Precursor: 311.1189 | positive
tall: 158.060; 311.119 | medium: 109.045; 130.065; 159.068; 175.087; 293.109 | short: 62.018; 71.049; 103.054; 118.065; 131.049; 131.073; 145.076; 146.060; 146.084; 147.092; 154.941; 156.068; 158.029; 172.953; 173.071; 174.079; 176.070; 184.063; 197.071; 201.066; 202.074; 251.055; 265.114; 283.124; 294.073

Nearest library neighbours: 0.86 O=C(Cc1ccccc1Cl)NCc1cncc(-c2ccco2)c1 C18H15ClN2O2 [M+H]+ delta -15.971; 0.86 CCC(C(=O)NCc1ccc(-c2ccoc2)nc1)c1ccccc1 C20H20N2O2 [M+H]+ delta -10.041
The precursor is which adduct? [M+H]+
What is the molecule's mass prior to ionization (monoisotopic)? 310.1118
Chemical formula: C18H15FN2O2
What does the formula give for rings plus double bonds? 12
Please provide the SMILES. O=C(Cc1ccc(F)cc1)NCc1ccc(-c2ccoc2)nc1
Instrument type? Orbitrap ID-X
CE: 45% (normalized)
